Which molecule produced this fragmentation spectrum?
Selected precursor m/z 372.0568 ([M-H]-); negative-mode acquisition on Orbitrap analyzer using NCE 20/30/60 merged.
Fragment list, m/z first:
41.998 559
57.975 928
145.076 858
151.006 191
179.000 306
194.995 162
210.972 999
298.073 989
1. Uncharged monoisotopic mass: 373.0652
2. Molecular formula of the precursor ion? C18H15ClN3O2S-
3. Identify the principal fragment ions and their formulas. 298.073 C16H13ClN3O-, 210.972 C8H4ClN2OS-, 57.975 CNS-
4. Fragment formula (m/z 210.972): C8H4ClN2OS-
5. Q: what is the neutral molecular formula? C18H16ClN3O2S
6. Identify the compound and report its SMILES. Cc1ccc(C)c(N2C(=O)CSC2=NNC(=O)c2ccccc2Cl)c1
